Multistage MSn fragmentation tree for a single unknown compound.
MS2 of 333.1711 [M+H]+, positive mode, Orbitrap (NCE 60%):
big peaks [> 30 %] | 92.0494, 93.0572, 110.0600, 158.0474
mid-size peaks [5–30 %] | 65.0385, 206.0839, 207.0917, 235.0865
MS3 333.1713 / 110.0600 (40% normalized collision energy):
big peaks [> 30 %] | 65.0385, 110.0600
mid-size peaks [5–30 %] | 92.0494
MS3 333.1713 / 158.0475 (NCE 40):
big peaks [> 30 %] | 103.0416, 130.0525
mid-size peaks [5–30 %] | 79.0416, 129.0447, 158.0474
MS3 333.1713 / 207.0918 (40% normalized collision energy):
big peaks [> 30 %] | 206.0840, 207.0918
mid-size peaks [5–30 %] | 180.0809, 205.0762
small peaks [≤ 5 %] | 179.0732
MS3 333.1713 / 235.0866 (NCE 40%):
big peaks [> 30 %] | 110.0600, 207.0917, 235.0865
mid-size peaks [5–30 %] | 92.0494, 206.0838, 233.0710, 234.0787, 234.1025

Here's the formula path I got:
C20H21N4O+, minus C14H13N3 gives C6H8NO+
C20H21N4O+, minus C6H10N2O gives C14H11N2+
C20H21N4O+, minus C5H10N2 gives C15H11N2O+
Q: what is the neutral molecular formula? C20H20N4O. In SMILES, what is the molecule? CCCCc1nnc(-c2cc3ccccc3n2Cc2ccccn2)o1.
